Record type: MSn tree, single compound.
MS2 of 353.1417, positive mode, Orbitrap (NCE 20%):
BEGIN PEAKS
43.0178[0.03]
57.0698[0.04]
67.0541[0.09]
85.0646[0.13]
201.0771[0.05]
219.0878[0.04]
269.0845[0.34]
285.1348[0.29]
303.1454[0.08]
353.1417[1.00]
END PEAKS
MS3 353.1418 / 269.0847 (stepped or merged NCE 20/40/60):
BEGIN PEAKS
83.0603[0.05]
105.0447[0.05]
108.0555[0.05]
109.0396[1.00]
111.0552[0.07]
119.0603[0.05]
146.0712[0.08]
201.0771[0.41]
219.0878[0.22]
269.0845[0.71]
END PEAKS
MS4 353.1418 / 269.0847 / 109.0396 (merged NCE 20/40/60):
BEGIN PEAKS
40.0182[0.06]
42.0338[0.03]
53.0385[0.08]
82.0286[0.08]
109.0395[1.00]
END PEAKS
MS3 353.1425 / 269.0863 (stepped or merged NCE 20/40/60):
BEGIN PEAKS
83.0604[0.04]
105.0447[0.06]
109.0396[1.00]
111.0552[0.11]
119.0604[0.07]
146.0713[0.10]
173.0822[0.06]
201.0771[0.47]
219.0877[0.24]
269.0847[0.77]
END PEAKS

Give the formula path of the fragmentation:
C16H19F2N4O3+, minus C5H8O gives C11H11F2N4O2+, minus C6H6F2N2O gives C5H5N2O+
Adduct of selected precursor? [M+H]+. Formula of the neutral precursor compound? C16H18F2N4O3. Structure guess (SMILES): Cc1c(C(=O)Nc2ccc(OC(F)F)nc2)cnn1C1CCOCC1.
